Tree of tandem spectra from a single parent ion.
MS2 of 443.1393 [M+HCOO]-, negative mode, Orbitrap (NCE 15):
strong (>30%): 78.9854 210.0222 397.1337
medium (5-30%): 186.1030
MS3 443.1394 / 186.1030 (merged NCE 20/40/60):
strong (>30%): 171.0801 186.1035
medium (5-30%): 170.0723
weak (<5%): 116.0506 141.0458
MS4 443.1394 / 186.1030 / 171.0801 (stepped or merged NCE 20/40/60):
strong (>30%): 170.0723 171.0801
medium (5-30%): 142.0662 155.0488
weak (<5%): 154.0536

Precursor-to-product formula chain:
C21H23N4O5S-, minus C10H11NO5S gives C11H12N3-, minus CH3 gives C10H9N3-
Formula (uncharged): C20H22N4O3S
Best-matching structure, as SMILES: Cc1nn(C)c(NC(=O)Nc2ccc(CS(C)(=O)=O)cc2)c1-c1ccccc1
